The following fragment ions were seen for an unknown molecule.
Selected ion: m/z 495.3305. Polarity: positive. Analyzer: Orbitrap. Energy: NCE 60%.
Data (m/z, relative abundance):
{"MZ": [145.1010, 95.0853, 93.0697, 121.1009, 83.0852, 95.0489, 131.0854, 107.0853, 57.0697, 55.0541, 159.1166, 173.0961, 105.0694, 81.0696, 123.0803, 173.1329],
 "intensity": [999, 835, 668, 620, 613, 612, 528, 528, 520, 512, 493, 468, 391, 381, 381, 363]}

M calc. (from [M+H]+): 495.3305 - 1.0073 = 494.3232 Da
Within 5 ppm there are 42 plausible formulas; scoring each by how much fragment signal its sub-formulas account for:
C25H38N10O +0.4 ppm, 100%
C28H46O7 -2.3 ppm, 100%
C32H46O2S +2.8 ppm, 100%
C24H42N6O5 +3.1 ppm, 100%
Tie-break: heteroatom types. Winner C28H46O7 (-2.3 ppm, RDBE 6); runner-up C25H38N10O needs more element kinds.
The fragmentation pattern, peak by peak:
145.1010 C11H13+, loss of C17H34O7
121.1009 C9H13+, loss of C19H34O7
95.0853 C7H11+, loss of C21H36O7
93.0697 C7H9+, loss of C21H38O7
83.0852 C6H11+, loss of C22H36O7
Parts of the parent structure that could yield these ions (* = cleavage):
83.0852 *CC(*)(C)C(C)C
The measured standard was Panuosterone (C28H46O7), SMILES C1(O)CC2(C)C(CC1O)C(=O)C=C1C2CCC2(C)C(C(C)(O)C(O)CC(C)(O)C(C)C)CCC12O.
Any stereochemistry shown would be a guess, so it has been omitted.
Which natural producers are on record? Tapinella panuoides
